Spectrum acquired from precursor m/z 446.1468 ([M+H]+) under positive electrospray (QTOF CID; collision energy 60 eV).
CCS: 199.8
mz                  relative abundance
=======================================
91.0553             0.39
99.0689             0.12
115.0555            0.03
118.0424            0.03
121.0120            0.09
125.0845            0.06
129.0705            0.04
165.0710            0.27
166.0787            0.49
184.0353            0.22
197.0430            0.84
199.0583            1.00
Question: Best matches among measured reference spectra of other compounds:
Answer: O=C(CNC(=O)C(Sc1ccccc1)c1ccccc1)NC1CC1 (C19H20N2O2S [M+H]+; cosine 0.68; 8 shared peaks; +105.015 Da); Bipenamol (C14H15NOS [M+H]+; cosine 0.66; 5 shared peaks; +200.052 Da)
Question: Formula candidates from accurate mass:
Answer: C12H28Cl2F3N7OS (-2.2 ppm), C23H27NO4S2 (+3.1 ppm), C18H20ClN9O3 (+4.0 ppm), C25H21FN3O2P (+8.9 ppm), C22H25Cl2N5O (-9.2 ppm); 235 CHNOPSFCl formulas within 10 ppm
Question: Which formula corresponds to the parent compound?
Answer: C23H27NO4S2
Question: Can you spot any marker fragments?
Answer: 91.0553 = benzyl/tropylium
Question: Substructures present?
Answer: amide, sulfone, thioether, benzene ring
Question: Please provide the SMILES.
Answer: O=C(C(Sc1ccccc1)c1ccccc1)N(CC1CCCO1)C1CCS(=O)(=O)C1
Question: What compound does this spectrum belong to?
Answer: N-(1,1-dioxo-1lambda6-thiolan-3-yl)-N-[(oxolan-2-yl)methyl]-2-phenyl-2-(phenylsulfanyl)acetamide
